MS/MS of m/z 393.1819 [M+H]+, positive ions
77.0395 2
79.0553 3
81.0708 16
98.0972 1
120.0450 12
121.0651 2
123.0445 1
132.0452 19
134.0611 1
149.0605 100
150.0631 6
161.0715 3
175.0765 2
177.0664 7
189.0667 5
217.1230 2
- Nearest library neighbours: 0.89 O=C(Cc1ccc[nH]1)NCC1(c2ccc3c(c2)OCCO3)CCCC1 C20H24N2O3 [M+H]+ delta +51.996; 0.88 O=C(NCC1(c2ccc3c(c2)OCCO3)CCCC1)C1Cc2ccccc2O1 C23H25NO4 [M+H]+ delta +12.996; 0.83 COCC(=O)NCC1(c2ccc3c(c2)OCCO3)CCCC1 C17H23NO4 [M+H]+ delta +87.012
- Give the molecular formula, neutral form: C23H24N2O4
- Composition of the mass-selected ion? C23H25N2O4+
- What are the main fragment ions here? 177.0664 C9H9N2O2+, 149.0605 C9H9O2+, 132.0452 C8H6NO+, 120.0450 C7H6NO+, 81.0708 C6H9+
- For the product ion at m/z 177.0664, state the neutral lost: C14H16O2
- Structural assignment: N#Cc1ccccc1OCC(=O)NCC1(c2ccc3c(c2)OCCO3)CCCC1
- Which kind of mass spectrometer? Bruker timsTOF Pro 2
- CE: 40 eV
- Collision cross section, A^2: 192.2
